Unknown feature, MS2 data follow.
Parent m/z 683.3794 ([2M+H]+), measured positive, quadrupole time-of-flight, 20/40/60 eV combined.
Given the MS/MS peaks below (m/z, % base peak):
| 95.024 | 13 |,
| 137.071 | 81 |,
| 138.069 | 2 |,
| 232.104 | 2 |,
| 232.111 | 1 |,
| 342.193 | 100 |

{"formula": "C18H23N5O2", "smiles": "CC(C)n1cc(C(=O)N2CCC(NC(=O)c3cccnc3)CC2)cn1", "name": "N-{1-[1-(propan-2-yl)-1H-pyrazole-4-carbonyl]piperidin-4-yl}pyridine-3-carboxamide"}
